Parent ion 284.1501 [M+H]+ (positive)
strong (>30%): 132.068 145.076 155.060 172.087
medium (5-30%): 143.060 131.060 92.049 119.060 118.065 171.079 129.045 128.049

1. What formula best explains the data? C15H17N5O
2. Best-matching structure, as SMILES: CC(C)c1noc(CNc2ccccc2-n2cccn2)n1
3. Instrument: Orbitrap ID-X
4. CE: 60% (normalized)
